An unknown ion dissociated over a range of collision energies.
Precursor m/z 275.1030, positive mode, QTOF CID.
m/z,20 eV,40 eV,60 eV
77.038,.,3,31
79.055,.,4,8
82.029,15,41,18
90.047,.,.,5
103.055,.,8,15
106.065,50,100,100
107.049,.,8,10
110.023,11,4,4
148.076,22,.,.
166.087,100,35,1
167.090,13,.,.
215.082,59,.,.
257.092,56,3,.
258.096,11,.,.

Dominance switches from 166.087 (C9H12NO2+) to 106.065 (C7H8N+) across the collision energy range.
Q: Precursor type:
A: [M+H]+
Q: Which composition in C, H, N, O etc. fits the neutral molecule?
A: C14H14N2O4
Q: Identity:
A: 3-{4-[2-(1,2-oxazol-3-yl)acetamido]phenyl}propanoic acid
Q: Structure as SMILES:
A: O=C(O)CCc1ccc(NC(=O)Cc2ccon2)cc1
